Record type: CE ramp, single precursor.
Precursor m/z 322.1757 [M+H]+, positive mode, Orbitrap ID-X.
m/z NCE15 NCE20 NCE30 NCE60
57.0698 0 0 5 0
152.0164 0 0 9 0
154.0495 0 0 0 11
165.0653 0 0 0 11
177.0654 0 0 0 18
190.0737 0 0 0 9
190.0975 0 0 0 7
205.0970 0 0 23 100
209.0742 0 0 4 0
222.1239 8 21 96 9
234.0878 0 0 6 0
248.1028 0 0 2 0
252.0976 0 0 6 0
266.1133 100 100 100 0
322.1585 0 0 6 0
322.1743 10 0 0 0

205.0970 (C11H13N2O2+) becomes the base peak at high energy, while 266.1133 (C12H16N3O4+) holds that role at low energy.
Fragments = 266.1133 C12H16N3O4+; 222.1239 C11H16N3O2+; 205.0970 C11H13N2O2+; 177.0654 C9H9N2O2+; 165.0653 C8H9N2O2+
Formula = C16H23N3O4
Smiles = COC(=O)c1ccc(N2CCC(NC(=O)OC(C)(C)C)C2)nc1
